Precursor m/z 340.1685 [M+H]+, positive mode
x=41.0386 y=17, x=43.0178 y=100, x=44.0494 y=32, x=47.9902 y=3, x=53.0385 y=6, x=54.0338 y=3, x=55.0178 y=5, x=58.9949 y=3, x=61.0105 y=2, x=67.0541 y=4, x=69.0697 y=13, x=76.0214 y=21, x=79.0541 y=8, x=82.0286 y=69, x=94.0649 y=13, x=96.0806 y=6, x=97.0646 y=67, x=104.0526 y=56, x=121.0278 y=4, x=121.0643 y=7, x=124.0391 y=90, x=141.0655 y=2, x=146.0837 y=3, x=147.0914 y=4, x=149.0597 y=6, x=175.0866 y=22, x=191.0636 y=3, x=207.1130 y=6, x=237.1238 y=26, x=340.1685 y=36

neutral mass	339.1617
candidate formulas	C15H27ClFNO4 (-0.1 ppm), C16H25N3O3S (-1.3 ppm), C9H19F6N7 (+1.8 ppm), C24H21NO (-3.2 ppm), C16H28ClF2NS (+3.9 ppm); 20 CHNOPSFCl formulas within 5 ppm
formula	C16H25N3O3S
fragments	237.1238 C12H17N2O3+, 175.0866 C10H11N2O+, 124.0391 C6H6NO2+, 104.0526 C4H10NS+, 97.0646 C6H9O+, 82.0286 C4H4NO+, 44.0494 C2H6N+, 43.0178 C2H3O+
rdbe	6
smiles	Cc1noc(C)c1C(=O)NCC1(N2CCSCC2)CCOCC1
instrument	Orbitrap ID-X, MSn scans merged into one pseudo-MS2
collision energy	merged NCE 20/30/40/60
